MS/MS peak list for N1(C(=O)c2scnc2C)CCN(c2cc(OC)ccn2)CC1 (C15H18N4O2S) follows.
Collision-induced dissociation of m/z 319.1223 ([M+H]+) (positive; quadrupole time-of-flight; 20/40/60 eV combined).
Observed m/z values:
126.0016 (100%) <C5H4NOS+>
319.1232 (95%) <C15H19N4O2S+>
98.0064 (19%) <C4H4NS+>
70.9960 (10%)
151.0871 (6%) <C8H11N2O+>
169.0436 (3%) <C7H9N2OS+>
192.1139 (3%) <C10H14N3O+>
Ion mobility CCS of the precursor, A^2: 171.7
